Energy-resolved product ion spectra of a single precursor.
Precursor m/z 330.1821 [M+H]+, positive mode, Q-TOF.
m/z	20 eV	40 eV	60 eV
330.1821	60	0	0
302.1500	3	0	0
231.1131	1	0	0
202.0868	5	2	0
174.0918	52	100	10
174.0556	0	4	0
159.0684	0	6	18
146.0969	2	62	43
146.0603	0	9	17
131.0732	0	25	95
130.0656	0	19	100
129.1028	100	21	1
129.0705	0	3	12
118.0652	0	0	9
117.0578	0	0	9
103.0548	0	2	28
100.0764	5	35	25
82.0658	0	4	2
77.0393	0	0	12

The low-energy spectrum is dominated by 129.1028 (C6H13N2O+), the high-energy spectrum by 130.0656 (C9H8N+).
fragments	174.0918 C11H12NO+; 159.0684 C10H9NO+; 146.0969 C10H12N+; 146.0603 C9H8NO+; 131.0732 C9H9N+; 130.0656 C9H8N+; 129.1028 C6H13N2O+; 100.0764 C5H10NO+
formula	C18H23N3O3
smiles	CCNC(=O)C1CN(C(=O)Cc2c[nH]c3cccc(OCC)c23)C1
